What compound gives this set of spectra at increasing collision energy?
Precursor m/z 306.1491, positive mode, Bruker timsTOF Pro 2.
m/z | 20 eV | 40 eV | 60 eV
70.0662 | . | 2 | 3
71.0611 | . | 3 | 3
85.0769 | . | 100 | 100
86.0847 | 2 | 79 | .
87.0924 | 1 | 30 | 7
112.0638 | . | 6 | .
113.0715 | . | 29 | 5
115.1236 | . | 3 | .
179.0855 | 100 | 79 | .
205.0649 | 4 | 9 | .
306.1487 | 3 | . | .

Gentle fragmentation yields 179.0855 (C6H15N2O2S+) as the main ion, while stronger fragmentation makes 85.0769 (C4H9N2+) the main ion.
1. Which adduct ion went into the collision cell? [M+H]+
2. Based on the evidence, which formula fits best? C12H23N3O4S
3. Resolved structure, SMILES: CCS(=O)(=O)N1CCN(C(=O)NC2CCOCC2)CC1
